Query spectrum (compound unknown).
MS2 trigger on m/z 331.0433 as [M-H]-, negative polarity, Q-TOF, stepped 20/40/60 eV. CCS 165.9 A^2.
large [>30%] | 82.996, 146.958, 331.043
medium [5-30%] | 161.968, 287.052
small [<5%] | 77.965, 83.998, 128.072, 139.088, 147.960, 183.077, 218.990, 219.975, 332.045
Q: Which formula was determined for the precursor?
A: C12H15N2O5S2-
Q: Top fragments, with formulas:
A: 287.052 C11H15N2O3S2-, 161.968 C4H4NO2S2-, 146.958 C4H3O2S2-, 82.996 C4H3S-, 77.965 NO2S-
Q: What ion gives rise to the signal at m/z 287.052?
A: C11H15N2O3S2-
Q: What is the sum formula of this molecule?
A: C12H16N2O5S2
Q: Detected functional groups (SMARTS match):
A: carboxylic acid; amide; sulfonamide; piperidine; thiophene
Q: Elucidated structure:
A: O=S(=O)(NCC(=O)N1CCCC(C(=O)O)C1)c1cccs1
